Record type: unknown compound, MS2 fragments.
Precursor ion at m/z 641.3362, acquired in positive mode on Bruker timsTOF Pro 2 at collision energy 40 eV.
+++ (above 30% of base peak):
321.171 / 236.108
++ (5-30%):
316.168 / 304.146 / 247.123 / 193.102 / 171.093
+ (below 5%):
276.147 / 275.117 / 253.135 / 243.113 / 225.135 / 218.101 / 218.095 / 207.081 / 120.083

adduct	[2M+H]+
formula	C19H20N4O
smiles	NCc1cccc(CNC(=O)C(c2ccccc2)n2cccn2)c1
